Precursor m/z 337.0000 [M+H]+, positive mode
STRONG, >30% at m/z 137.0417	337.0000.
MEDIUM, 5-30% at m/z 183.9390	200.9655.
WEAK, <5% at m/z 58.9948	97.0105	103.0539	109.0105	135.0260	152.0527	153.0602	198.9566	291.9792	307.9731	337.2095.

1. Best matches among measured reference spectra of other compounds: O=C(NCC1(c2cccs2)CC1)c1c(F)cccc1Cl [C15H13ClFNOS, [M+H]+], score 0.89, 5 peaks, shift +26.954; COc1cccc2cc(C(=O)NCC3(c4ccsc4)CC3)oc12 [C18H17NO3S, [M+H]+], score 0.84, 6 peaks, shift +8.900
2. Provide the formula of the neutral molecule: C14H13BrN2OS
3. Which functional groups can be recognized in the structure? amide; pyridine; thiophene; aryl bromide
4. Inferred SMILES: O=C(NCC1(c2ccsc2)CC1)c1cncc(Br)c1
5. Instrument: Orbitrap ID-X
6. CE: NCE 20%
